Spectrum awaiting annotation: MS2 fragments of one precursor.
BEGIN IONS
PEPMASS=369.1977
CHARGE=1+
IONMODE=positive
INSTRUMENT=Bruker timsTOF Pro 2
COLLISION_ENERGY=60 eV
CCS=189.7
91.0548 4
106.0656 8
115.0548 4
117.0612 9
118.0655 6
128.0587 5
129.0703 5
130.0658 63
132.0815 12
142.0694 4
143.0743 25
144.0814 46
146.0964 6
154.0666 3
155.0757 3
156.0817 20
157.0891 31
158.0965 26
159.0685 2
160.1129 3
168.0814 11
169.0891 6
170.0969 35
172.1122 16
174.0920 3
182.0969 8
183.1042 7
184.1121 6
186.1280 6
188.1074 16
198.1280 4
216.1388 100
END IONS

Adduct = [M+H]+
Formula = C22H25FN2O2
Rdbe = 11
Groups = amide; aniline nitrogen; benzene ring; aryl fluoride
Smiles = c1ccc2c(c1)N(C(C)C(=O)NCc1ccccc1F)CC21CCOCC1
Name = 2-{1,2-dihydrospiro[indole-3,4'-oxan]-1-yl}-N-[(2-fluorophenyl)methyl]propanamide
